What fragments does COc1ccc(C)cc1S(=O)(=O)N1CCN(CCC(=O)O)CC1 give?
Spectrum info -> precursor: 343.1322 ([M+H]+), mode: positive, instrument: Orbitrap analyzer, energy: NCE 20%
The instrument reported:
343.132 [100] [C15H23N2O5S+],
283.111 [95] [C13H19N2O3S+],
256.061 [10],
99.092 [6] [C5H11N2+],
158.105 [4] [C7H14N2O2+],
115.063 [3] [C5H9NO2+],
157.097 [3] [C7H13N2O2+]
